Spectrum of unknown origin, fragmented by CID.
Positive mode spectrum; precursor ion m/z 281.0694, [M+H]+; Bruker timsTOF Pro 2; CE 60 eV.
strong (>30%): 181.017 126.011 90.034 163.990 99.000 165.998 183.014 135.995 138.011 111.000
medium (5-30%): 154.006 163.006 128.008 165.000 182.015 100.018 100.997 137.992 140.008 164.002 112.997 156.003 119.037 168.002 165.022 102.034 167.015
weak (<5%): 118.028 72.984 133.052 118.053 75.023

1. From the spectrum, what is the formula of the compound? C13H13ClN2O3
2. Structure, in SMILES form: CC(C)OC(=O)Cn1cnc2ccc(Cl)cc2c1=O
